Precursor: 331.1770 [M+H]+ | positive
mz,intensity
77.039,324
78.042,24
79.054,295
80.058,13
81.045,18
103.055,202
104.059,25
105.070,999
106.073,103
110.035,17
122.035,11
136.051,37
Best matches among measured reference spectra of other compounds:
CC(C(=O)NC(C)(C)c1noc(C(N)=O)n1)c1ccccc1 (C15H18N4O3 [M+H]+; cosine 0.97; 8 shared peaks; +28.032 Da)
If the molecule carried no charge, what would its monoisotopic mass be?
330.1692
Anyone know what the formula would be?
C17H22N4O3
Peak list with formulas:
136.051 C6H6N3O+, 105.070 C8H9+, 103.055 C8H7+, 79.054 C6H7+, 77.039 C6H5+
Characteristic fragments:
77.039 = phenyl
What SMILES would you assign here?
COCCn1ccc(NC(=O)C(=O)N(C)Cc2cccc(C)c2)n1
Which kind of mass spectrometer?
Bruker timsTOF Pro 2
Which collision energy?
60 eV
CCS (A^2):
183.9
